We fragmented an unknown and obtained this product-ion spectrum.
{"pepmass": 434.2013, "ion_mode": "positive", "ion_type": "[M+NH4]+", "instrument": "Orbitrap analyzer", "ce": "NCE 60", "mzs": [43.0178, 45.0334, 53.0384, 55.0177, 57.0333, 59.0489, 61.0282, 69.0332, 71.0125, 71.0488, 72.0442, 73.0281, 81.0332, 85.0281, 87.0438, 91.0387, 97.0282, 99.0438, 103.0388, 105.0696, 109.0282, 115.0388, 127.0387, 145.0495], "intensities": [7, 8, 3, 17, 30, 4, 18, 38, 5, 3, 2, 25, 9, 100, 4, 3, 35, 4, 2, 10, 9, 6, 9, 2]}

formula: C19H28O10
smiles: OC1COC(OCC2OC(OCCc3ccccc3)C(O)C(O)C2O)C(O)C1O
name: 2-Phenylethyl beta-primeveroside
